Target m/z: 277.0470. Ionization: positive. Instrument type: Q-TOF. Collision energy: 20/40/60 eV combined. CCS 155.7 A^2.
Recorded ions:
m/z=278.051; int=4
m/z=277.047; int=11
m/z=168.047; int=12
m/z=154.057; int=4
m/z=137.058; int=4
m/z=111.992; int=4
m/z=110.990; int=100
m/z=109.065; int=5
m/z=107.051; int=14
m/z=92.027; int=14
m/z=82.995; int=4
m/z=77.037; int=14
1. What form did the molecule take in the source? [M+H-H2O]+
2. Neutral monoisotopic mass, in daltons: 294.0497
3. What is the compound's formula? C13H14N2O2S2
4. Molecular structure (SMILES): CC(CNC(=O)c1cccs1)NC(=O)c1cccs1
